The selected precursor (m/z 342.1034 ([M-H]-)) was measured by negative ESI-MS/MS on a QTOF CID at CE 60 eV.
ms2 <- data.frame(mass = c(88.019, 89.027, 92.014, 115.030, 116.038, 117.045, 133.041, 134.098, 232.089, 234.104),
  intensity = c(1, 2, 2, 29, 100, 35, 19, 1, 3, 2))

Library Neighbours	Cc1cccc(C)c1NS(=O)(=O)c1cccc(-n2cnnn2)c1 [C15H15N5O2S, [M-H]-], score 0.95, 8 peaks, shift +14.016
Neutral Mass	343.1103
Candidate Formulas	C16H17N5O2S (+1.1 ppm), C11H21NO11 (-2.3 ppm), C8H22ClN9S2 (-6.2 ppm), C10H17ClF3N7O (-8.3 ppm); 69 CHNOPSFCl formulas within 10 ppm
Formula	C16H17N5O2S
Precursor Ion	C16H16N5O2S-
Smiles	CCc1cccc(C)c1NS(=O)(=O)c1cccc(-n2cnnn2)c1
